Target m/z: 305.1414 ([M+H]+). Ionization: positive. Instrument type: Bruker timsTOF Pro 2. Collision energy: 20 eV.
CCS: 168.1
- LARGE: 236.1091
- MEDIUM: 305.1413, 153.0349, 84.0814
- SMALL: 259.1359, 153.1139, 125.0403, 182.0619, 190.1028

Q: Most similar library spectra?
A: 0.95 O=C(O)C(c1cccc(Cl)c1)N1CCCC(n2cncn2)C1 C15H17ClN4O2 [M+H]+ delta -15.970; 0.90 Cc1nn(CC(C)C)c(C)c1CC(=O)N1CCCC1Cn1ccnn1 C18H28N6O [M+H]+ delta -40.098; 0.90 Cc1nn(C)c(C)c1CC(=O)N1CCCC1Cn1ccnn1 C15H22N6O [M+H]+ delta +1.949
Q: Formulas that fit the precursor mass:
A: C8H17FN10S (-0.4 ppm), C15H17FN4O2 (+1.9 ppm), C7H22ClFN8S (-6.4 ppm), C9H22ClFN4O4 (+9.1 ppm); 34 CHNOPSFCl formulas within 10 ppm
Q: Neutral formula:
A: C15H17FN4O2
Q: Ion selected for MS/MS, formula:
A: C15H18FN4O2+
Q: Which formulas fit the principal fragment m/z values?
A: 259.1359 C14H16FN4+, 236.1091 C13H15FNO2+, 153.1139 C7H13N4+, 153.0349 C8H6FO2+, 125.0403 C7H6FO+, 84.0814 C5H10N+
Q: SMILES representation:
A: C1C(n2cncn2)CCCN1C(C(=O)O)c1ccccc1F
